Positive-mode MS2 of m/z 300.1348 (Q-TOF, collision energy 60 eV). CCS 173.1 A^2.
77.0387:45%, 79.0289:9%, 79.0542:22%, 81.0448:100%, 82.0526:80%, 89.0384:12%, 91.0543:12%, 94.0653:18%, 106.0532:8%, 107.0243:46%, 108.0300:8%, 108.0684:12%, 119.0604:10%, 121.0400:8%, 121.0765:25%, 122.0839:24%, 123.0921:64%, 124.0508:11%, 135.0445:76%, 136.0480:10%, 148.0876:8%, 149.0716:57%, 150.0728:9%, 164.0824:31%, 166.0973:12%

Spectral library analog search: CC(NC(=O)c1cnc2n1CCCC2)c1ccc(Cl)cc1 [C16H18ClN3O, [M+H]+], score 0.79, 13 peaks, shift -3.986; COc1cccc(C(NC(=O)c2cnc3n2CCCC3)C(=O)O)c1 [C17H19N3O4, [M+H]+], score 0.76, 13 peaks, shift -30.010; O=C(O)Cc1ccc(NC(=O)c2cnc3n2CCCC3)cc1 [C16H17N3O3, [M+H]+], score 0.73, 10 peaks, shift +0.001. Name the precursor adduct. [M+H]+. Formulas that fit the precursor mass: C16H17N3O3 (+1.8 ppm), C13H21ClF3NO (+3.8 ppm), C11H18ClN7O (+4.6 ppm); 32 CHNOPSFCl formulas within 10 ppm. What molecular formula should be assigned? C16H17N3O3. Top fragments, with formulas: 164.0824 C8H10N3O+, 149.0716 C8H9N2O+, 135.0445 C8H7O2+, 123.0921 C7H11N2+, 107.0243 C5H3N2O+, 82.0526 C4H6N2+, 81.0448 C4H5N2+, 77.0387 C6H5+. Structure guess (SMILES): O=C(O)c1cccc(CNC(=O)c2cnc3n2CCCC3)c1.
